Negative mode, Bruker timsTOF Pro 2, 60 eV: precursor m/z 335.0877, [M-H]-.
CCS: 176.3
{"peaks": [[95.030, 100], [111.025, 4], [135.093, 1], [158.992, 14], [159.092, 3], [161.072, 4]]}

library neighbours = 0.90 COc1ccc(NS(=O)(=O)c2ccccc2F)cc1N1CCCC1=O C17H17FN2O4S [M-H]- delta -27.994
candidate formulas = C16H14F6O (+0.3 ppm), C16H17FN2O3S (+1.7 ppm), C12H16F3N4O2P (-3.9 ppm); 94 CHNOPSFCl formulas within 10 ppm
formula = C16H17FN2O3S
groups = amide; aniline nitrogen; sulfonamide; benzene ring; aryl fluoride
smiles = c1cc(C)c(NC(C)=O)c(C)c1NS(=O)(=O)c1ccc(F)cc1
